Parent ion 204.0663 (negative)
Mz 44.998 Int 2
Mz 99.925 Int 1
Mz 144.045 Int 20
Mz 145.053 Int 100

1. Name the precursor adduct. [M-H]-
2. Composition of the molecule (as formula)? C11H11NO3
3. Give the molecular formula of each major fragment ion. 145.053 C9H7NO-; 144.045 C9H6NO-
4. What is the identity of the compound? 5-Methoxy-2-methyl-1H-indole-3-carboxylic acid
5. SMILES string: COc1ccc2[nH]c(C)c(C(=O)O)c2c1
6. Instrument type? Orbitrap ID-X
7. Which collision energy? NCE 60%
